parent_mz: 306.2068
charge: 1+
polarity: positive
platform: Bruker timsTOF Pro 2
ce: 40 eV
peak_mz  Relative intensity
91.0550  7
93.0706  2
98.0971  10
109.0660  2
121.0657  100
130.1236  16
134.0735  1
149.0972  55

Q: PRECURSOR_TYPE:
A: [M+H]+
Q: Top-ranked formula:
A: C18H27NO3
Q: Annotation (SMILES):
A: CCC(C(=O)N1CCCC(COC)C1)c1ccc(OC)cc1
